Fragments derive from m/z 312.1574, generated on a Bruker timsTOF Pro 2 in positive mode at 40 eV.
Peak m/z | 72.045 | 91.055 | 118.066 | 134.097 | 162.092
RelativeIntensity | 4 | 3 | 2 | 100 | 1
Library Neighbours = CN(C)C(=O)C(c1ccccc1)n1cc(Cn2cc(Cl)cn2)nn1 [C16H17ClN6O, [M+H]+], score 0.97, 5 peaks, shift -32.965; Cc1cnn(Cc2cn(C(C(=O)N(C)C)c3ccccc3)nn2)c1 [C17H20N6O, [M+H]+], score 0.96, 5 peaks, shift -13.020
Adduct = [M+H]+
Formula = C15H17N7O
Fragments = 134.097 C9H12N+, 72.045 C3H6NO+
Groups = amide, benzene ring
Smiles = CN(C)C(=O)C(c1ccccc1)n1cc(Cn2cncn2)nn1
